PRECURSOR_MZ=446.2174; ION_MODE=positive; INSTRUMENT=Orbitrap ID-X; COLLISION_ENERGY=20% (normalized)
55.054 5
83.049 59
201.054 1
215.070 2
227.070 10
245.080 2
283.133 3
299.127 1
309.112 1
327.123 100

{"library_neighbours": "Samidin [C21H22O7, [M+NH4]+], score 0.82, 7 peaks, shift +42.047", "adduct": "[M+NH4]+", "neutral_mass": "428.1835", "formula": "C24H28O7", "fragments": "327.123 C19H19O5+, 227.070 C14H11O3+, 83.049 C5H7O+", "class": "Coumarins and derivatives", "np_class": "Shikimates and Phenylpropanoids > Coumarins", "smiles": "CC=C(C)C(=O)OC1C(OC(=O)CC(C)C)c2c(ccc3ccc(=O)oc23)OC1(C)C", "name": "Praeruptorin E"}
